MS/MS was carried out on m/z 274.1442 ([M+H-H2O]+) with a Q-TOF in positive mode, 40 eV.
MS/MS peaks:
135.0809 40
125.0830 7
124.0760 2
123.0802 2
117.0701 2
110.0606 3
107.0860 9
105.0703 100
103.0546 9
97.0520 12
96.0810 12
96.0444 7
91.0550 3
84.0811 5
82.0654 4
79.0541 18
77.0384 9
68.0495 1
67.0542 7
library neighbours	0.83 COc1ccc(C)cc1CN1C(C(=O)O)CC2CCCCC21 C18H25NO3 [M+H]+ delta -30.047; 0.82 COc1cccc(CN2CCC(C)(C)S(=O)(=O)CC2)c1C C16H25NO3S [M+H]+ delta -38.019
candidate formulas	C16H21NO4 (+1.5 ppm), C11H21F4NO3 (+5.9 ppm), C17H22FNS (+6.1 ppm); 17 CHNOPSFCl formulas within 10 ppm
formula	C16H21NO4
fragments	135.0809 C9H11O+, 107.0860 C8H11+, 105.0703 C8H9+, 103.0546 C8H7+, 97.0520 C5H7NO+, 96.0810 C6H10N+, 79.0541 C6H7+, 77.0384 C6H5+
diagnostic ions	77.0384 = phenyl
smiles	Cc1ccc(C)c(OCC(=O)NCC2(C(=O)O)CCC2)c1
